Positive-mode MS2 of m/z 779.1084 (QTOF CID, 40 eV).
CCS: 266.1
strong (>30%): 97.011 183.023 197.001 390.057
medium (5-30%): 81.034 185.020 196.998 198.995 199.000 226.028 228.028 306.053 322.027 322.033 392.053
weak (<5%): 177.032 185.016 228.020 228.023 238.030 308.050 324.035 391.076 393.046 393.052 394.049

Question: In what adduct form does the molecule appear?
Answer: [2M+H]+
Question: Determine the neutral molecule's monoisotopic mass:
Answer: 389.0489
Question: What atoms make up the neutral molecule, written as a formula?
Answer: C19H16ClNO4S
Question: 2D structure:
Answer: O=C(c1cc(Cl)c2c(c1)OCCO2)N(Cc1ccco1)Cc1cccs1
